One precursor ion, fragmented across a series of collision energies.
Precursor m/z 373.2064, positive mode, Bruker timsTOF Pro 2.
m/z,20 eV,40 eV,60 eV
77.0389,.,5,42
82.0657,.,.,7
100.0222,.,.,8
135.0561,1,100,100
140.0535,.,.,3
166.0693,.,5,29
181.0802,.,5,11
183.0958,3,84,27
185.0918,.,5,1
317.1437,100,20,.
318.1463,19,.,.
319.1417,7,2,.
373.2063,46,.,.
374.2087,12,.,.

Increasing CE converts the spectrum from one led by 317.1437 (C16H21N4OS+) to one led by 135.0561 (C7H7N2O+).
Question: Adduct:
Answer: [M+H]+
Question: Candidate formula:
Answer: C20H28N4OS
Question: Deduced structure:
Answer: Cc1cnc(C2CCN(C(=O)c3cc(C4CC4)n(C(C)(C)C)n3)CC2)s1
